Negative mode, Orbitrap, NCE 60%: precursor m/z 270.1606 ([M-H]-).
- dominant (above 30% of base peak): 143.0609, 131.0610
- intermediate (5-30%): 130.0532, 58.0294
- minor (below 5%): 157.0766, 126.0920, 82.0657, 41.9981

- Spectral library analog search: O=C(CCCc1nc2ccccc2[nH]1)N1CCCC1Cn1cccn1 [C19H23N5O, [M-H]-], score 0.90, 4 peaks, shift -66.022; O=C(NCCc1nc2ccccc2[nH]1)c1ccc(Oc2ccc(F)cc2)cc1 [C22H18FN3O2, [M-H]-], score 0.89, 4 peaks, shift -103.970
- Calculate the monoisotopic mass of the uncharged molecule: 271.1685
- Which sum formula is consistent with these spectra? C16H21N3O
- Peak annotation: 143.0609 C9H7N2-, 131.0610 C8H7N2-, 130.0532 C8H6N2-
- Molecular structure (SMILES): O=C(CCCc1nc2ccccc2[nH]1)NC1CCCC1
